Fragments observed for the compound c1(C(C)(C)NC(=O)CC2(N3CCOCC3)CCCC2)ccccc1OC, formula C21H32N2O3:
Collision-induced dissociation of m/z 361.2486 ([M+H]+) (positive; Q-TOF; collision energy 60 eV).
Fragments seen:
30-100% at m/z 91.0548 [C7H7+] / 121.0653 [C8H9O+] / 154.1232 [C9H16NO+].
5-30% at m/z 149.0966 [C10H13O+].
0-5% at m/z 88.0763 [C4H10NO+] / 93.0706 [C7H9+] / 109.0654 [C7H9O+] / 110.0970 [C7H12N+] / 115.0547 [C9H7+] / 126.0920 [C7H12NO+] / 134.0735 [C9H10O+].
